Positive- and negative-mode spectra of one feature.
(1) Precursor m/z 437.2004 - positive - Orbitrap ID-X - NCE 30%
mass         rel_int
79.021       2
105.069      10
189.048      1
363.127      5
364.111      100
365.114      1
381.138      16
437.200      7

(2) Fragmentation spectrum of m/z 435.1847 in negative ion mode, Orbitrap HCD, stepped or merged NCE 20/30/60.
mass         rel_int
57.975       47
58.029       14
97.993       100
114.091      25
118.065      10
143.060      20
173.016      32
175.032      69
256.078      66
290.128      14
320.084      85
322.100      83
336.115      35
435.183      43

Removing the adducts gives 436.1931 from 437.2004 as [M+H]+, 436.1920 from 435.1847 as [M-H]-.
formula: C24H28N4O2S
fragments: from the [M+H]+ precursor, 381.138 C20H21N4O2S+; 364.111 C20H18N3O2S+; 363.127 C20H19N4OS+; 105.069 C8H9+
smiles: c1cc(-n2ccnc2SCC(=O)NC(C)(C)C)ccc1C(=O)NCc1ccc(C)cc1
